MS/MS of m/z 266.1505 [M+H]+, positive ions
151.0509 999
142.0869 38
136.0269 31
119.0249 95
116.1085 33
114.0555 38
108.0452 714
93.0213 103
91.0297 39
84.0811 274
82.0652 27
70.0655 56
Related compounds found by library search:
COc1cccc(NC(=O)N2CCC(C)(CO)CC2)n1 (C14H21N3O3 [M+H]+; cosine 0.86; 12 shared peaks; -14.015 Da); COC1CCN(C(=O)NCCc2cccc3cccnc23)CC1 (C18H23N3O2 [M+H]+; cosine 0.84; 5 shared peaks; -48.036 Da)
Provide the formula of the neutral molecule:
C13H19N3O3
Write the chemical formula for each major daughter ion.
151.0509 C7H7N2O2+, 119.0249 C6H3N2O+, 114.0555 C5H8NO2+, 108.0452 C6H6NO+, 93.0213 C5H3NO+, 91.0297 C5H3N2+, 84.0811 C5H10N+, 70.0655 C4H8N+
Structure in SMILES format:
COc1cccc(NC(=O)N2CCC(OC)CC2)n1
MS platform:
Bruker timsTOF Pro 2
Energy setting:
40 eV
CCS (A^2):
161.7
